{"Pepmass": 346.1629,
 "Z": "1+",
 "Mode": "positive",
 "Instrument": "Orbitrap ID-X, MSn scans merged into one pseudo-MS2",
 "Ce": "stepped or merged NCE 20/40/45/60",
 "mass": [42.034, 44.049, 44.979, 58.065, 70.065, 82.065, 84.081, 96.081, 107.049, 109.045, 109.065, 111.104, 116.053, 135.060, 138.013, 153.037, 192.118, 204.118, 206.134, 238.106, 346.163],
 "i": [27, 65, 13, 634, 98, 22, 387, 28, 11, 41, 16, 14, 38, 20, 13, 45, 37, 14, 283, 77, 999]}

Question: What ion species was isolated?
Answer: [M+H]+
Question: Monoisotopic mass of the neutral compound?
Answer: 345.1563
Question: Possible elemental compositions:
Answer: C20H24FNOS (-1.9 ppm), C14H23F4NO4 (-2.0 ppm), C11H23F3N5O2P (+4.3 ppm); 25 CHNOPSFCl formulas within 5 ppm
Question: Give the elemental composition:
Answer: C20H24FNOS
Question: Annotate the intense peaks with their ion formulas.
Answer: 238.106 C13H17FNS+; 206.134 C13H17FN+; 84.081 C5H10N+; 70.065 C4H8N+; 58.065 C3H8N+
Question: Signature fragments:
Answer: 109.045 = fluorobenzyl; 84.081 = tetrahydropyridinium (piperidine type)
Question: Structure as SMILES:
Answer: C1(CSc2ccc(OC)cc2)CN(C)CCC1c1ccc(F)cc1
Question: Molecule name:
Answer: 4-({[4-(4-fluorophenyl)-1-methyl-3-piperidinyl]methyl}sulfanyl)phenyl methyl ether
